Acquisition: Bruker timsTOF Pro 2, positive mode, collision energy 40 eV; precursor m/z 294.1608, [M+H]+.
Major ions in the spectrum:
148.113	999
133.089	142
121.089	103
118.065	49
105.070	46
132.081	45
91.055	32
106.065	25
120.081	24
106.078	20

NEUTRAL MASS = 293.1528
PRECURSOR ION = C18H20N3O+
FORMULA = C18H19N3O
GROUPS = amide; aniline nitrogen; nitrile; benzene ring
NAME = N-(3-cyanophenyl)-2-[(3,5-dimethylphenyl)amino]propanamide
SMILES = Cc1cc(C)cc(NC(C)C(=O)Nc2cccc(C#N)c2)c1
